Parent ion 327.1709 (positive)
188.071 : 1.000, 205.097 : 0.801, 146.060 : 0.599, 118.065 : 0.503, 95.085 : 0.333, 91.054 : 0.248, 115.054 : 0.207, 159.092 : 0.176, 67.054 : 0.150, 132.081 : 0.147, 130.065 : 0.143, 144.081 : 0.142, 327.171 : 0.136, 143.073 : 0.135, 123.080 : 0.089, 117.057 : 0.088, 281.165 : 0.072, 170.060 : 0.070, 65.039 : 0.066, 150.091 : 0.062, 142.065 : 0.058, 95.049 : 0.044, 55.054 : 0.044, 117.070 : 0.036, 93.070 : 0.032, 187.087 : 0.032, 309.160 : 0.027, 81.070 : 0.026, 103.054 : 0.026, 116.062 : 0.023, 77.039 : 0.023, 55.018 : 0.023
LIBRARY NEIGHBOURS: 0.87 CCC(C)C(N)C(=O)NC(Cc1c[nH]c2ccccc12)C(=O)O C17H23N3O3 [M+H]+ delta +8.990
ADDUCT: [M+H]+
NEUTRAL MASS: 326.1630
FORMULA: C19H22N2O3
PRECURSOR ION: C19H23N2O3+
GROUPS: carboxylic acid, amide, benzene ring, indole
SMILES: c1cccc2c(CC(NC(=O)CC3=CCCCC3)C(=O)O)c[nH]c12
INSTRUMENT: Orbitrap ID-X, MSn scans merged into one pseudo-MS2
COLLISION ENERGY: NCE 15/20/40/60 merged
